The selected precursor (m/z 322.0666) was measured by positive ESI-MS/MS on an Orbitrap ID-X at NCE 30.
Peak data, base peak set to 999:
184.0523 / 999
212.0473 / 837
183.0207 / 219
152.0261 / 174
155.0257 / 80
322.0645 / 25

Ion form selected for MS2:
[M+H]+
Molecular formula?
C16H16ClNO2S
What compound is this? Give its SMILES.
Clc1ccccc1C(C(=O)OC)N1CCc2ccsc2C1
